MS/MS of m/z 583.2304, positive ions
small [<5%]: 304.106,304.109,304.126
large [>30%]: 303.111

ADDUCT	[2M+Na]+
NEUTRAL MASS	280.1212
FORMULA	C17H16N2O2
RDBE	11
INSTRUMENT	Bruker timsTOF Pro 2
COLLISION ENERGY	20 eV
CCS	240.1
